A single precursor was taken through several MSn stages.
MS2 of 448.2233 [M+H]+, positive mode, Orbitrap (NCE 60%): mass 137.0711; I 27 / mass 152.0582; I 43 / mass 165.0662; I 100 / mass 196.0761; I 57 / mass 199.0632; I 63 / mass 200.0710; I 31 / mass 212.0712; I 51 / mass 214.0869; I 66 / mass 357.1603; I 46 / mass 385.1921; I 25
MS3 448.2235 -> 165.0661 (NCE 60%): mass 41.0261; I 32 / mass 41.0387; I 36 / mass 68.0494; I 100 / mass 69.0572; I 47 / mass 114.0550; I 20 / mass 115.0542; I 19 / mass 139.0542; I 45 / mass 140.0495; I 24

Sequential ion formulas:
C26H30N3O4+ -(C18H21NO2)-> C8H9N2O2+
What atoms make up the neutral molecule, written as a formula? C26H29N3O4. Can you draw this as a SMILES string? CC1(C)C2=Nc3c(ccc4c3C=CC(C)(C)O4)C2(O)CC23NC(=O)C4(CCCN4C2=O)CC13. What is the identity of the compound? Taichunamide H. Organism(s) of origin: Aspergillus versicolor.
